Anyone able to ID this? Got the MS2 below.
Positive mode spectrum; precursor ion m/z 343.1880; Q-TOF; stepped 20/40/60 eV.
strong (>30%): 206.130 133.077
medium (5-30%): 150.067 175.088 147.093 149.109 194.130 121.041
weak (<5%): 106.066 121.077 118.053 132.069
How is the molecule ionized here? [M+H]+
Neutral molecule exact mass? 342.1804
Label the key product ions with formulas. 206.130 C11H16N3O+; 175.088 C10H11N2O+; 150.067 C7H8N3O+; 147.093 C9H11N2+; 133.077 C8H9N2+
Assignment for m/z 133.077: C8H9N2+
Give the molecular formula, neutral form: C17H22N6O2
Give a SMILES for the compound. Cc1ccc(C(=O)NCC2CCC(=O)N(C)C2c2cnn(C)c2)nn1
Give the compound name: 6-methyl-N-{[(2S,3R)-1-methyl-2-(1-methyl-1H-pyrazol-4-yl)-6-oxopiperidin-3-yl]methyl}pyridazine-3-carboxamide
